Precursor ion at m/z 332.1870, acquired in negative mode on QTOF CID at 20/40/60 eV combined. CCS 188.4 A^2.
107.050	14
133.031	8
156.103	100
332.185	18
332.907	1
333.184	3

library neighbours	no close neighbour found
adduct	[M-H]-
formula	C19H27NO4
fragments	156.103 C8H14NO2-, 133.031 C8H5O2-, 107.050 C7H7O-
smiles	C(=O)(Cc1ccccc1OC(C)C)N1CCCC(CCC(=O)O)C1
